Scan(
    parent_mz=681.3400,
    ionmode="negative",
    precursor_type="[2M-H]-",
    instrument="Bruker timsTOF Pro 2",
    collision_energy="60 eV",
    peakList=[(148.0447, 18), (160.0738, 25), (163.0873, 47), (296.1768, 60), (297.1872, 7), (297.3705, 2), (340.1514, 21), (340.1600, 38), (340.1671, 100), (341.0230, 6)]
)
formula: C19H23N3O3
precursor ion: C38H45N6O6-
fragments: 340.1671 C19H22N3O3-, 296.1768 C18H22N3O-, 163.0873 C9H11N2O-
rdbe: 10
smiles: O=C(C(C)c1c(C)nn(C)c1C)N1CCc2cccc(C(=O)O)c2C1
